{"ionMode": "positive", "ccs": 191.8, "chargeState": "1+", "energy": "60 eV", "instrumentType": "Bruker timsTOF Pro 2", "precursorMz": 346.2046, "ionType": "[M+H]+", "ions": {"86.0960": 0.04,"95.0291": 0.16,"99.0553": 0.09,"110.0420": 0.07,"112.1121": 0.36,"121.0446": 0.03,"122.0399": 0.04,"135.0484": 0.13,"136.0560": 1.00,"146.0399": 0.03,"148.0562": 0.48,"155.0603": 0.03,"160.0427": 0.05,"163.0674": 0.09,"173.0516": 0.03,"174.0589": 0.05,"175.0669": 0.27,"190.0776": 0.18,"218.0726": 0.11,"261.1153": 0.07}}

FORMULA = C18H24FN5O
SMILES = c1cc(F)ccc1-n1ncc(NC(=O)NCCN2CCC(C)C2)c1C
